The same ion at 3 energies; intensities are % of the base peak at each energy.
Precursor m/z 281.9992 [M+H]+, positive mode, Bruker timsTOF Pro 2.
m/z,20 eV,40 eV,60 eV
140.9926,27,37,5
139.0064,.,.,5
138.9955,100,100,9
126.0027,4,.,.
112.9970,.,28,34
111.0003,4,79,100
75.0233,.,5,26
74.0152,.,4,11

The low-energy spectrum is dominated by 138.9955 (C7H4ClO+), the high-energy spectrum by 111.0003 (C6H4Cl+).
List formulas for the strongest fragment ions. 138.9955 C7H4ClO+, 111.0003 C6H4Cl+, 75.0233 C6H3+, 74.0152 C6H2+. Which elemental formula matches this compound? C12H8ClNO3S. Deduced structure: O=C(O)c1csc(NC(=O)c2ccc(Cl)cc2)c1.
